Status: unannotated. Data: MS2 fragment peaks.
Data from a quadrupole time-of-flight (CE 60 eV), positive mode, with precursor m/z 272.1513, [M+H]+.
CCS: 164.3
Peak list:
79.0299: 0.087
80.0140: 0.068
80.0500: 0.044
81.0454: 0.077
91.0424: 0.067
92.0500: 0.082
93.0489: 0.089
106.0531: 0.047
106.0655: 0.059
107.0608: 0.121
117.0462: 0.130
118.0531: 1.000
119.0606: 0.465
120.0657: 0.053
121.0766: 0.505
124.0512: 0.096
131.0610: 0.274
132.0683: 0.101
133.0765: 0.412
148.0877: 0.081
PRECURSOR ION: C14H18N5O+
FRAGMENTS: 133.0765 C8H9N2+; 131.0610 C8H7N2+; 121.0766 C7H9N2+; 119.0606 C7H7N2+; 118.0531 C7H6N2+
FORMULA: C14H17N5O
RDBE: 9
SMILES: CCOc1cc(N2CCC(c3ncccn3)C2)ncn1
